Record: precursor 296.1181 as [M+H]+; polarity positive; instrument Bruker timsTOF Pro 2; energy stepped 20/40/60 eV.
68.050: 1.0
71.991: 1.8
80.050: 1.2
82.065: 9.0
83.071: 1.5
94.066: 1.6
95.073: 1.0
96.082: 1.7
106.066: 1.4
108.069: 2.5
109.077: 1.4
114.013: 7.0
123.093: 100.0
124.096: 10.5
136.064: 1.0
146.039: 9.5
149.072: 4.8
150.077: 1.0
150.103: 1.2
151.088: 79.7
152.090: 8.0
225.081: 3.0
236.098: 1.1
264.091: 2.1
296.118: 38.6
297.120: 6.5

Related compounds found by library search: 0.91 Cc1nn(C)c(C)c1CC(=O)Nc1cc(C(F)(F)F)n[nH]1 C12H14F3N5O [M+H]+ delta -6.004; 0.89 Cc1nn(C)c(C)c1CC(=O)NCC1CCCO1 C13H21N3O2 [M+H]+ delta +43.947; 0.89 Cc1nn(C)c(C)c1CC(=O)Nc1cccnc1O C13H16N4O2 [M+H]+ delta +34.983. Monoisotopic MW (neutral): 295.1103. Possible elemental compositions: C12H17N5O2S (+1.8 ppm), C9H15F6N3O (-3.8 ppm), C19H18ClN (-6.6 ppm), C6H17ClF3N7O (-9.1 ppm); 29 CHNOPSFCl formulas within 10 ppm. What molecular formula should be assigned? C12H17N5O2S. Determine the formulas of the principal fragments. 151.088 C8H11N2O+; 146.039 C4H8N3OS+; 123.093 C7H11N2+. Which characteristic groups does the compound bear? amide, methoxy, pyrazole. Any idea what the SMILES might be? COCc1nsc(NC(=O)Cc2c(C)nn(C)c2C)n1. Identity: N-[3-(methoxymethyl)-1,2,4-thiadiazol-5-yl]-2-(1,3,5-trimethyl-1H-pyrazol-4-yl)acetamide.
